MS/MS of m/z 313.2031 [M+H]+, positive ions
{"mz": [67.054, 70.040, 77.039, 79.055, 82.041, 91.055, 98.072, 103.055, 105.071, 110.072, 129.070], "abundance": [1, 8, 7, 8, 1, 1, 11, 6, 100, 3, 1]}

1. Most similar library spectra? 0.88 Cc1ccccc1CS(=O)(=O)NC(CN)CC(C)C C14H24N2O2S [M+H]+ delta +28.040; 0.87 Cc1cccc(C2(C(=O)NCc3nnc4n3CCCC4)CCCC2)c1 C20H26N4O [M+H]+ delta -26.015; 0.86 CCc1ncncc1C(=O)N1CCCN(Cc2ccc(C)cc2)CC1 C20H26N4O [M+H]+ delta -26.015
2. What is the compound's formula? C18H24N4O
3. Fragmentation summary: 110.072 C5H8N3+; 105.071 C8H9+; 103.055 C8H7+; 98.072 C4H8N3+; 79.055 C6H7+; 77.039 C6H5+; 70.040 C2H4N3+
4. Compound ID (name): N-[(4-ethyl-4H-1,2,4-triazol-3-yl)methyl]-1-(3-methylphenyl)cyclopentane-1-carboxamide
5. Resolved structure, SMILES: CCn1cnnc1CNC(=O)C1(c2cccc(C)c2)CCCC1
6. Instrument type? Bruker timsTOF Pro 2
7. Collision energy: 60 eV
8. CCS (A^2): 177.9
